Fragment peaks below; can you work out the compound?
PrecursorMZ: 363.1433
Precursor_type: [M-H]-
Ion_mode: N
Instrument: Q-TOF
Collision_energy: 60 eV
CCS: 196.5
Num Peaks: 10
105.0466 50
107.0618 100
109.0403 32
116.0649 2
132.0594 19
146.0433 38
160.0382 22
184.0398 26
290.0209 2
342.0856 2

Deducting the [M-H]- adduct from the precursor gives 363.1433 + 1.0073 = 364.1506 Da.
Of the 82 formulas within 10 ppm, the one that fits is C18H19F3N4O (-1.4 ppm, RDBE 10).
Key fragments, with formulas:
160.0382 C7H5F3N-, loss of C11H13N3O
109.0403 C5H5N2O-, loss of C13H13F3N2
107.0618 C6H7N2-, loss of C12H11F3N2O
Everything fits N-{1-[2-(trifluoromethyl)phenyl]pyrrolidin-3-yl}-1H,4H,5H,6H-cyclopenta[c]pyrazole-3-carboxamide, C18H19F3N4O, SMILES O=C(NC1CCN(c2ccccc2C(F)(F)F)C1)c1n[nH]c2c1CCC2.
Stereochemistry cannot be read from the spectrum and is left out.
